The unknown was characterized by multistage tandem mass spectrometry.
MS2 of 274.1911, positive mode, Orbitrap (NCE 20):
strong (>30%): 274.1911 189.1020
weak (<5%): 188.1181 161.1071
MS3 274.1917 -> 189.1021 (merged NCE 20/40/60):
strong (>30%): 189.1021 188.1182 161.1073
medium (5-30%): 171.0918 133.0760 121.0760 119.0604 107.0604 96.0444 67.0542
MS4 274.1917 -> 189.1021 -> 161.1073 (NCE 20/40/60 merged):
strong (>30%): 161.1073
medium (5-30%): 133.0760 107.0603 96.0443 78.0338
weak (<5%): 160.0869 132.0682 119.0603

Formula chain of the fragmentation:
C16H24N3O+ -(C5H11N)-> C11H13N2O+ -(CO)-> C10H13N2+
{"adduct": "[M+H]+", "formula": "C16H23N3O", "smiles": "O=C(NC1CCCC1)C1CCCN(c2ccccn2)C1"}
